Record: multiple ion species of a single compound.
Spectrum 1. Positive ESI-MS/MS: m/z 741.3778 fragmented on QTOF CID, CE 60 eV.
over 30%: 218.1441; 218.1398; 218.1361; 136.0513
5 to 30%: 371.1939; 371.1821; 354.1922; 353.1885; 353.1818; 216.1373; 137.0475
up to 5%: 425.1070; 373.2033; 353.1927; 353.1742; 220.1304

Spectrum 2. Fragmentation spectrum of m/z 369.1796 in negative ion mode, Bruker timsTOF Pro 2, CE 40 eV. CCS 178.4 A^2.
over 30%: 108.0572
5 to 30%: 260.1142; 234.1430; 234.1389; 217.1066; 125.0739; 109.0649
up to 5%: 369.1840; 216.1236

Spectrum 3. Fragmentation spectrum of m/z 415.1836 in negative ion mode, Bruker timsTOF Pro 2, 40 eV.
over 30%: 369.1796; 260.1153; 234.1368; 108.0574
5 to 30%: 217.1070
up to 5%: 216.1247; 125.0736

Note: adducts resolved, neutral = 370.1853 from 741.3778 as [2M+H]+; 370.1869 from 369.1796 as [M-H]-; 370.1854 from 415.1836 as [M+HCOO]-.
FORMULA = C17H22N8O2
FRAGMENTS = from the [M-H]- precursor, 234.1389 C11H16N5O-, 125.0739 C6H9N2O-, 108.0572 C5H6N3-
SMILES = CNc1cnc(C(=O)NC2CCCC2NC(=O)c2cnc(NC)cn2)cn1
NAME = 5-(methylamino)-N-{2-[5-(methylamino)pyrazine-2-amido]cyclopentyl}pyrazine-2-carboxamide
